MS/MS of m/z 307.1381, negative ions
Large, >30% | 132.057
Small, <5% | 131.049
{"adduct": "[M-H]-", "formula": "C15H18F2N4O", "precursor_ion": "C15H17F2N4O-", "groups": "urea; pyridine; imidazole", "smiles": "O=C(NCCC1CCC(F)(F)C1)Nc1ccc2nccn2c1", "instrument": "Bruker timsTOF Pro 2", "collision_energy": "40 eV", "ccs": "175.8"}
